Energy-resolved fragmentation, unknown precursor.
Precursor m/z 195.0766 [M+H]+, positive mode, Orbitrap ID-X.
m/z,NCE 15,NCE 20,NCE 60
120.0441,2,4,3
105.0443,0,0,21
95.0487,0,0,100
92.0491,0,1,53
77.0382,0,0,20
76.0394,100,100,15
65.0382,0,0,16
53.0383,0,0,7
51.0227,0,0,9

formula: C9H10N2O3
smiles: O=C(O)CNC(=O)Nc1ccccc1
name: [(anilinocarbonyl)amino]acetic acid
